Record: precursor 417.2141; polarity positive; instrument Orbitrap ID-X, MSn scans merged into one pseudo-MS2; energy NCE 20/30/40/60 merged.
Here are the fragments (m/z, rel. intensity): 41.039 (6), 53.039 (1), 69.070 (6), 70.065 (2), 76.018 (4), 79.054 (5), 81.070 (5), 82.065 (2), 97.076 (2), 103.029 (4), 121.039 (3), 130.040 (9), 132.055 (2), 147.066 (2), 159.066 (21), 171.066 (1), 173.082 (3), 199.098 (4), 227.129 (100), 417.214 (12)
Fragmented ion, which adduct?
[M+H]+
Which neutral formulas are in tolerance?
C22H24N8O (-1.2 ppm), C24H27F3N2O (-1.7 ppm), C17H33FO10 (+2.5 ppm), C18H32ClF3N2O3 (+3.5 ppm), C23H35Cl2FO (+4.6 ppm); 52 CHNOPSFCl formulas within 5 ppm
Formula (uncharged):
C22H24N8O
Major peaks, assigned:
227.129 C13H15N4+, 159.066 C8H7N4+, 130.040 C7H4N3+, 81.070 C6H9+, 79.054 C6H7+, 76.018 C5H2N+, 69.070 C5H9+, 41.039 C3H5+
Unsaturation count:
15
What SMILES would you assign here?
Cc1cc(C)n(-c2cc(OCC3CCN(c4ncnc5cnccc45)CC3)ncn2)n1
